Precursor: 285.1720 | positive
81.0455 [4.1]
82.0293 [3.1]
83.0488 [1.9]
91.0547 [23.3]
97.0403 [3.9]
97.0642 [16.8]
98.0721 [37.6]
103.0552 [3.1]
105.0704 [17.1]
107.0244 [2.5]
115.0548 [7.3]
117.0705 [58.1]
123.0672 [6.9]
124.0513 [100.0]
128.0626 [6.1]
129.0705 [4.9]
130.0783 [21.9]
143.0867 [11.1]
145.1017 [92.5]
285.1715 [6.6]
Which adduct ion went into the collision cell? [M+H]+
Which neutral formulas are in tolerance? C13H21FN4O2 (-0.5 ppm), C15H25ClN2O (-2.9 ppm), C16H20N4O (+3.6 ppm), C12H26ClFN2O2 (-6.9 ppm), C13H24N4OS (-8.3 ppm); 16 CHNOPSFCl formulas within 10 ppm
Assigned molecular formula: C16H20N4O
Any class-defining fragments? 91.0547 = benzyl/tropylium
Which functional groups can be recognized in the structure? amide; benzene ring; pyrazole
Output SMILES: Cn1ncc(C(=O)NCC2CCCc3ccccc32)c1N
Instrument: Bruker timsTOF Pro 2
Which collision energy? 40 eV
CCS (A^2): 171.3
